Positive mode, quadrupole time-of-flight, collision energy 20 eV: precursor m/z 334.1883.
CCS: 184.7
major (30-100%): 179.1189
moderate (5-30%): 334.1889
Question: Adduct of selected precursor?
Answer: [M+H]+
Question: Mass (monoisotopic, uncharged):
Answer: 333.1801
Question: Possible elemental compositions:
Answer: C16H23N5O3 (+2.8 ppm), C10H25F2N5O5 (-4.1 ppm), C16H31NO2S2 (+4.2 ppm), C13H27N5O3S (-7.3 ppm); 22 CHNOPSFCl formulas within 10 ppm
Question: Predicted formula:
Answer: C16H23N5O3
Question: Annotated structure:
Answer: CCOc1cc(C(=O)NC2CCCc3cnn(CCOC)c32)n[nH]1
